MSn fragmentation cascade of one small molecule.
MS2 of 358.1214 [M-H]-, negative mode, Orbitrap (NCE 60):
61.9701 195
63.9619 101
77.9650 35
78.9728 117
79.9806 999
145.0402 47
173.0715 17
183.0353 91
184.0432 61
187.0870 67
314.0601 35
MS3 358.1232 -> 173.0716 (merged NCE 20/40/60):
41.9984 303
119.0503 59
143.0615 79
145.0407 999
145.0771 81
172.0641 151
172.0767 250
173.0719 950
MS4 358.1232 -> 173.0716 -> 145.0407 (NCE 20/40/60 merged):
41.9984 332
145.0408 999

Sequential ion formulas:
C18H20N3O3S- -(C8H11NO2S)-> C10H9N2O- -(C2H4)-> C8H5N2O-
{"formula": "C18H21N3O3S", "smiles": "Cc1cc(S(N)(=O)=O)cc(C(=O)N2CCCC2c2ccncc2)c1C"}
